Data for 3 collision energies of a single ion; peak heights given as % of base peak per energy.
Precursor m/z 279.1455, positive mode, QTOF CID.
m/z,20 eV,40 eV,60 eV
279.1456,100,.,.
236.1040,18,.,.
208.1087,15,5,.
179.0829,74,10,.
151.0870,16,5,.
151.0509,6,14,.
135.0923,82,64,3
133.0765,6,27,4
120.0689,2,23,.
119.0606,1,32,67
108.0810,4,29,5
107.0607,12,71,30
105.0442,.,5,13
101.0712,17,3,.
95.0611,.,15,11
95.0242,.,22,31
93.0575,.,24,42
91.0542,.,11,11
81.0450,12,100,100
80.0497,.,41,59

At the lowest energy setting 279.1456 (C13H19N4O3+) is the base peak; at the highest, 81.0450 (C4H5N2+) is.
1. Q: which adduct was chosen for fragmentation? [M+H]+
2. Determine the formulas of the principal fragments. 236.1040 C11H14N3O3+; 208.1087 C10H14N3O2+; 179.0829 C9H11N2O2+; 151.0870 C8H11N2O+; 151.0509 C7H7N2O2+; 135.0923 C8H11N2+; 133.0765 C8H9N2+; 120.0689 C7H8N2+
3. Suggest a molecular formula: C13H18N4O3
4. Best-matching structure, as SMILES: C1(=O)CN(C(=O)C2CCCOC2c2cn[nH]c2)CN1C
